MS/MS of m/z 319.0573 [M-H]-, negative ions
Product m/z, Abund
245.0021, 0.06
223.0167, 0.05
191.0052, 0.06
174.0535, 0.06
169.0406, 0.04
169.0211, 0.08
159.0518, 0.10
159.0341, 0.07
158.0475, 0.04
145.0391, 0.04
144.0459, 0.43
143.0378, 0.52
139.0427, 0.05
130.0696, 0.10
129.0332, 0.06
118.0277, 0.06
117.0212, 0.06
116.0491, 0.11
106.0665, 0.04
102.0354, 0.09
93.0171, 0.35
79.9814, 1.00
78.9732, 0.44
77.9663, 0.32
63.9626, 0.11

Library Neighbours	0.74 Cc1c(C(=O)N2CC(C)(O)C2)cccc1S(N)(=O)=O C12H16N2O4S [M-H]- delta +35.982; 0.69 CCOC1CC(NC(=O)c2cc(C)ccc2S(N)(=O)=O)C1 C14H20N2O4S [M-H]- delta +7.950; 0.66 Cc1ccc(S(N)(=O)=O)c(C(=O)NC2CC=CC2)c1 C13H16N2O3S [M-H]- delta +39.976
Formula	C12H14F2N2O4S
Fragments	144.0459 C9H6NO-, 116.0491 C8H6N-, 79.9814 H2NO2S-, 78.9732 HNO2S-, 77.9663 NO2S-
Smiles	Cc1c(C(=O)N2CC(O)(C(F)F)C2)cccc1S(N)(=O)=O
Instrument	Bruker timsTOF Pro 2
Collision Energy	60 eV
Ccs	170.1
